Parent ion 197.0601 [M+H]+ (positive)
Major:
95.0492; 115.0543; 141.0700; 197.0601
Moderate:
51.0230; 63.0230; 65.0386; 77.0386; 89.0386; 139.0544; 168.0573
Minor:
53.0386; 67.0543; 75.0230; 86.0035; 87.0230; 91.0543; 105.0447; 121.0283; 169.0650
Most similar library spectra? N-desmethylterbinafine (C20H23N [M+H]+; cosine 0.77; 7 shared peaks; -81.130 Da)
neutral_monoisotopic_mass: 196.0524
Candidate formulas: C13H8O2 (+2.0 ppm), C7H14Cl2N2 (-3.0 ppm), C10H9FO3 (-3.8 ppm); 6 CHNOPSFCl formulas within 5 ppm
What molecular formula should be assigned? C13H8O2
MS2 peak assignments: 168.0573 C12H8O+, 77.0386 C6H5+
Classification: 1-benzopyrans
Functional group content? benzene ring
Candidate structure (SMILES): O=c1c2ccccc2oc2ccccc12
Name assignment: Xanthone
MS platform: Orbitrap ID-X, MSn scans merged into one pseudo-MS2
Collision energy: stepped or merged NCE 20/40/60/75
